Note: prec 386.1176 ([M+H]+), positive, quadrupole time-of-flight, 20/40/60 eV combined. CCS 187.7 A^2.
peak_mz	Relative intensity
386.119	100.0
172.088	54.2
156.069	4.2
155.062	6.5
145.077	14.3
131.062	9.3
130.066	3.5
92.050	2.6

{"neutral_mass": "385.1096", "formula": "C19H19N3O4S", "precursor_ion": "C19H20N3O4S+", "groups": "ester; methoxy; sulfonamide; benzene ring; pyrazole", "smiles": "c1(S(=O)(=O)Nc2cc(C)nn2-c2ccccc2)ccc(CC(=O)OC)cc1"}
